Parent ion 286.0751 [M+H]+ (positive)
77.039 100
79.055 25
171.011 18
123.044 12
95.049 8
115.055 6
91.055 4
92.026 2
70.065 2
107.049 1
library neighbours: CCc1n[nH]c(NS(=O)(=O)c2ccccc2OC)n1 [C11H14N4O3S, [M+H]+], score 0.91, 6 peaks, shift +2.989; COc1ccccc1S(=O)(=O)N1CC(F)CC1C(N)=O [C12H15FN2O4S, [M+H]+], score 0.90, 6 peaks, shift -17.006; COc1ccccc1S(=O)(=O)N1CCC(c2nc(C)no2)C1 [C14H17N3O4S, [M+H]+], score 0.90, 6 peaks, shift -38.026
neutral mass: 285.0671
formula: C12H15NO5S
precursor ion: C12H16NO5S+
diagnostic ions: 77.039 = phenyl
groups: carboxylic acid, methoxy, sulfonamide, benzene ring
smiles: C=CCN(CC(=O)O)S(=O)(=O)c1ccccc1OC
instrument: Bruker timsTOF Pro 2
collision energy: 40 eV
ccs: 153.6
